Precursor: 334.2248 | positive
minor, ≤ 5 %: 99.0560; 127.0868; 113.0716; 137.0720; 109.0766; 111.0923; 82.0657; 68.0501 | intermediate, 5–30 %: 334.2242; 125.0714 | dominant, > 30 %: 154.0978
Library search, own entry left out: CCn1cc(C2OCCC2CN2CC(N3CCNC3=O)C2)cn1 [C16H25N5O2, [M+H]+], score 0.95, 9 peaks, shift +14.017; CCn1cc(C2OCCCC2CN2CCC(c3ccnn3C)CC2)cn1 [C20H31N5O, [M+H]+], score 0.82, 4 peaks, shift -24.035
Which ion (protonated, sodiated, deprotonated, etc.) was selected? [M+H]+
Identify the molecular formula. C17H27N5O2
Key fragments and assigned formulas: 154.0978 C7H12N3O+; 125.0714 C6H9N2O+; 99.0560 C4H7N2O+
What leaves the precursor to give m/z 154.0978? C10H16N2O
Which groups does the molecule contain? tertiary amine, urea, pyrazole
Structure, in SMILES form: CCn1cc(C2OCCCC2CN2CC(N3CCNC3=O)C2)cn1
Library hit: 1-(1-{[(2R,3S)-2-(1-ethyl-1H-pyrazol-4-yl)oxan-3-yl]methyl}azetidin-3-yl)imidazolidin-2-one
Instrument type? Bruker timsTOF Pro 2
CE: 20/40/60 eV combined
Collision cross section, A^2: 181.1
